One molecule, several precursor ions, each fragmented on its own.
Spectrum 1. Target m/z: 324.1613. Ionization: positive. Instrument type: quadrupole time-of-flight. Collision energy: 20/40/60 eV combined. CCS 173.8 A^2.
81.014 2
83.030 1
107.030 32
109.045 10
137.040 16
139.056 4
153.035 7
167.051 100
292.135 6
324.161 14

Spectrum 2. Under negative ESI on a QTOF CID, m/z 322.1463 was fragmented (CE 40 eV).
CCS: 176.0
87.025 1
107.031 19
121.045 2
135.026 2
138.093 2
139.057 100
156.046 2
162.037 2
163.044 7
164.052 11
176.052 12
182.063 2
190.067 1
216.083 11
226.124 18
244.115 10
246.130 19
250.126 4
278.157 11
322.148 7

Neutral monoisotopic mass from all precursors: 323.1540 from 324.1613 as [M+H]+; 323.1536 from 322.1463 as [M-H]-.
MolecularFormula: C17H22FNO4. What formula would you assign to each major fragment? from the [M+H]+ precursor, 167.051 C9H8FO2+; 153.035 C8H6FO2+; 137.040 C8H6FO+; 109.045 C7H6F+; 107.030 C7H4F+. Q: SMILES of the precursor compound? COCc1cc(C(=O)N2CCCC(CCC(=O)O)C2)ccc1F.
